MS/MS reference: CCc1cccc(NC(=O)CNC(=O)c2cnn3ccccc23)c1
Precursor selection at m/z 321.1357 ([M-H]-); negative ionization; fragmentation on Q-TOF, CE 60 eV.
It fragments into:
90.0353 (3), 102.0351 (14), 105.0589 (27), 117.0458 (100), 120.0816 (81)
Ion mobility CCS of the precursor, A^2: 183.6
